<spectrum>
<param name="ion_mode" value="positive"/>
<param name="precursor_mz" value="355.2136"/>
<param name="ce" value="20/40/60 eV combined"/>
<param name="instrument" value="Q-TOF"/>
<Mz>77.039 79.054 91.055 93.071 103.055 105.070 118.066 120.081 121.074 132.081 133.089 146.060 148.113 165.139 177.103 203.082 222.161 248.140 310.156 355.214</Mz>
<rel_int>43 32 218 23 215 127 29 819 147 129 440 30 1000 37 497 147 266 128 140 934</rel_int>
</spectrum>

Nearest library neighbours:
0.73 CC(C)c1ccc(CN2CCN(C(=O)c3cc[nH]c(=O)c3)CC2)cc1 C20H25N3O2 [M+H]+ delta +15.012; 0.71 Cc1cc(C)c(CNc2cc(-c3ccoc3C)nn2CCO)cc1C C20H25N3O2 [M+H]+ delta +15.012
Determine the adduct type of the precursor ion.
[M+H]+
Which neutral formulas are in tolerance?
C20H26N4O2 (+2.1 ppm), C17H30ClF3N2 (+3.8 ppm), C13H23FN10O (+6.5 ppm), C15H24F2N8 (-8.1 ppm); 39 CHNOPSFCl formulas within 10 ppm
Elemental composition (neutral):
C20H26N4O2
Any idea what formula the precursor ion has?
C20H27N4O2+
Which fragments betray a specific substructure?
91.055 = benzyl/tropylium
Q: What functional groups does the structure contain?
amide; tertiary amine; urea; benzene ring
Suggested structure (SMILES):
C(CN(C)C)(NC(=O)CNC(=O)NCc1ccccc1)c1ccccc1
